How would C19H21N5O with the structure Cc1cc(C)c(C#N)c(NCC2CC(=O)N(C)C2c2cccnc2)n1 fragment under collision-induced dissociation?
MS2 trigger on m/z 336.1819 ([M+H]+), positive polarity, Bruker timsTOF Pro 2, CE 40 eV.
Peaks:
strong (>30%): 177.103 160.087
medium (5-30%): 146.060 132.081 131.063 130.066 118.065 117.057
weak (<5%): 277.146 189.102 186.102 158.061 148.087 133.078 121.076 120.080 92.050
Ion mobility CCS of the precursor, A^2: 183.6
